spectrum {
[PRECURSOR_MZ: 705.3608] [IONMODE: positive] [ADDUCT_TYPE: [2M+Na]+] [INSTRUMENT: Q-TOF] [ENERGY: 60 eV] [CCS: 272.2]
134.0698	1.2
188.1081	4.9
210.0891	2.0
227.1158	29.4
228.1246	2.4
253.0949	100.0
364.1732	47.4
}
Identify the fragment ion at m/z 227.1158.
C12H16N2NaO+
Which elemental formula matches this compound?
C18H23N5O2
Which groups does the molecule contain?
lactam; urea; benzene ring; pyrazole
SMILES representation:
Cc1cc(NC(=O)NC(CN2CCCC2=O)c2ccccc2)n(C)n1
